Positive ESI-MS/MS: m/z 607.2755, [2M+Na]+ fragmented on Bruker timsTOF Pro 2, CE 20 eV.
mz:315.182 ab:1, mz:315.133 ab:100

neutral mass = 292.1436
formula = C16H16N6
fragments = 315.133 C16H16N6Na+
